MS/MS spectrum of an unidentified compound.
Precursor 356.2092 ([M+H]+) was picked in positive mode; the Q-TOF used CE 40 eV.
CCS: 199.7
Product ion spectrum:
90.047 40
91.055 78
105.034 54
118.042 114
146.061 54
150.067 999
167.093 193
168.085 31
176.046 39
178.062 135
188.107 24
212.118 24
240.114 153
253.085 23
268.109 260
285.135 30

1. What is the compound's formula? C19H25N5O2
2. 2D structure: C=CCN(C)Cc1ccc(C(=O)Nc2c(C(C)C)n[nH]c2C(N)=O)cc1
